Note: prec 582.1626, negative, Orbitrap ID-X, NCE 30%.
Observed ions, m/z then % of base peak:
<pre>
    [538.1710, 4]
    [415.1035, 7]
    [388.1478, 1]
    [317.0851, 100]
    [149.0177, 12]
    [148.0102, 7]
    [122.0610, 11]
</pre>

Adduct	[M-H]-
Formula	C31H29N5O3S2
Fragments	149.0177 C7H5N2S-, 148.0102 C7H4N2S-, 122.0610 C7H8NO-
Class	Tetralins
Smiles	c1cc(-c2nc(C(=O)O)c(CCCOc3ccc(CN)cc3)s2)cc2c1CCCC2=NNc1nc2ccccc2s1
